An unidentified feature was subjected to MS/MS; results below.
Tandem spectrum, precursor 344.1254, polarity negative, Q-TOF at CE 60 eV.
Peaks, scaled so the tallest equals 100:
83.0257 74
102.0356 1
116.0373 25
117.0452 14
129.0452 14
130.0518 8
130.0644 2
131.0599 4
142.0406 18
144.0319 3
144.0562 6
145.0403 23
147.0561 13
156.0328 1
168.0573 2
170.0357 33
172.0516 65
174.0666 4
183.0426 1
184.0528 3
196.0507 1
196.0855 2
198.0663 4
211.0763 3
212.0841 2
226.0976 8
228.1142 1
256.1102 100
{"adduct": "[M-H]-", "precursor_ion": "C17H18N3O5-", "fragments": "256.1102 C14H14N3O2-, 172.0516 C9H6N3O-, 83.0257 C3H3N2O-", "formula": "C17H19N3O5", "rdbe": "10", "smiles": "Cc1nc(-c2cccc(C(=O)N(CC(=O)O)C3CCOCC3)c2)no1", "name": "2-{1-[3-(5-methyl-1,2,4-oxadiazol-3-yl)phenyl]-N-(oxan-4-yl)formamido}acetic acid"}
